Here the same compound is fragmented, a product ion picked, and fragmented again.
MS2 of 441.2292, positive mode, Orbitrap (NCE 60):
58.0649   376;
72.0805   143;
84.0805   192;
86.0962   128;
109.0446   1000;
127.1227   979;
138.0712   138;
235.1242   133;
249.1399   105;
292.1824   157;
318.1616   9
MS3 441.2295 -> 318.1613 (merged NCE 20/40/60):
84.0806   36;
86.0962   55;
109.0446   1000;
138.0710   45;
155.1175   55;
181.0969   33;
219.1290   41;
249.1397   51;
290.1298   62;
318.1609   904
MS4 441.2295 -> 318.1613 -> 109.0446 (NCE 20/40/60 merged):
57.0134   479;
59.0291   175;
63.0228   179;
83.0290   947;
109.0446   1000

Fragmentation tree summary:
C24H30FN4O3+ -(C7H9NO)-> C17H21FN3O2+ -(C10H15N3O2)-> C7H6F+
Which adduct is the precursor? [M+H]+. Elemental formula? C24H29FN4O3. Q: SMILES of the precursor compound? c1(OC)ccc(NC(=O)N2CCCN(C3CCN(Cc4ccc(F)cc4)C3=O)CC2)cc1. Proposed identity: 4-{1-[(4-FLUOROPHENYL)METHYL]-2-OXOPYRROLIDIN-3-YL}-N-(4-METHOXYPHENYL)-1,4-DIAZEPANE-1-CARBOXAMIDE.
